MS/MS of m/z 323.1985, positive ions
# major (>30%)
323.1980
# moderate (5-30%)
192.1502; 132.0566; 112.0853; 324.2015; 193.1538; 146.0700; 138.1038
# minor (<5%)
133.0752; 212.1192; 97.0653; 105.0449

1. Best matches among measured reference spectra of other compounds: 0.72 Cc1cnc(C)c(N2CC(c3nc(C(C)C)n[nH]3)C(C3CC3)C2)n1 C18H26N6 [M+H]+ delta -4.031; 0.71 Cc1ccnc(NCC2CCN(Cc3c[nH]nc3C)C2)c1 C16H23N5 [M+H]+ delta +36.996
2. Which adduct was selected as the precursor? [M+H]+
3. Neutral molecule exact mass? 322.1906
4. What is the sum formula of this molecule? C18H22N6
5. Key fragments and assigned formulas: 212.1192 C13H14N3+, 192.1502 C11H18N3+, 146.0700 C8H8N3+, 138.1038 C7H12N3+, 133.0752 C8H9N2+, 132.0566 C7H6N3+, 105.0449 C6H5N2+, 97.0653 C4H7N3+
6. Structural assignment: CC(C)c1n[nH]c(C2CN(c3cnccc3C#N)CC2C2CC2)n1
7. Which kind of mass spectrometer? Bruker timsTOF Pro 2
8. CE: stepped 20/40/60 eV
9. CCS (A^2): 186.9
